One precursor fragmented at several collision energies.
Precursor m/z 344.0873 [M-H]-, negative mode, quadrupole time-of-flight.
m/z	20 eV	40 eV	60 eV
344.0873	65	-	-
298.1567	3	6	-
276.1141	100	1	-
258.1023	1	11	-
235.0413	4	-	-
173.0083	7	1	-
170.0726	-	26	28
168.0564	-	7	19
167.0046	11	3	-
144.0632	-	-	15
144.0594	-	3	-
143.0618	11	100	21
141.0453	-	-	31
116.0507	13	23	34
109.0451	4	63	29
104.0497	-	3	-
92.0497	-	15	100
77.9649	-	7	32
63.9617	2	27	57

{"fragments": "170.0726 C10H8N3-; 167.0046 C7H5NO2S-; 143.0618 C9H7N2-; 141.0453 C9H5N2-; 109.0451 C7H6F-; 77.9649 NO2S-; 63.9617 O2S-", "formula": "C17H16FN3O2S", "smiles": "O=S(=O)(Cc1ccccc1F)NCc1ccccc1-n1ccnc1"}
